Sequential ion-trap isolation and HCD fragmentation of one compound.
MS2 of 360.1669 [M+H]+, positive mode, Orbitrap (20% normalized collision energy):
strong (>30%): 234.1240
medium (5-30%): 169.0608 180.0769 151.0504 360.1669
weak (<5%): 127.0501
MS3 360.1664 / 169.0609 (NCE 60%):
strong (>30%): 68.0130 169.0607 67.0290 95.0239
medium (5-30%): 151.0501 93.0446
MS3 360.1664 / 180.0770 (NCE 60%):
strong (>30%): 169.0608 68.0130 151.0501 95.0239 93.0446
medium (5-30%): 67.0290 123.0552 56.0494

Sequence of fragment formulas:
C17H22N5O4+, minus C9H12N2O2 gives C8H10N3O2+
Formula: C17H21N5O4
Smiles: O1CCCn2nc(C(=O)N3CCC(Oc4ncc(OC)cn4)CC3)cc21
